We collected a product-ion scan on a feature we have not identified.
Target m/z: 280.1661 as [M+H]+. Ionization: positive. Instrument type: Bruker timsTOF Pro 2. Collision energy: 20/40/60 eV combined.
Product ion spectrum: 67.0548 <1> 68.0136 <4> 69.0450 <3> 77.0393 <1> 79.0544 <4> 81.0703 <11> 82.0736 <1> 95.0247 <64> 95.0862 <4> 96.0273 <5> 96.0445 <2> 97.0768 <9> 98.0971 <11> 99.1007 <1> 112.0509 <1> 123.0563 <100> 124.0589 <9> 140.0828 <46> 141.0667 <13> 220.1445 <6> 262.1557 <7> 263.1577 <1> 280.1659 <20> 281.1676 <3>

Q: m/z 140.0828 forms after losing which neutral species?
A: C8H12O2
Q: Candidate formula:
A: C14H21N3O3
Q: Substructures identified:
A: carboxylic acid; amide; pyrazole
Q: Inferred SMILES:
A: CCn1cc(C(=O)NC2(CC(=O)O)CCCCC2)cn1
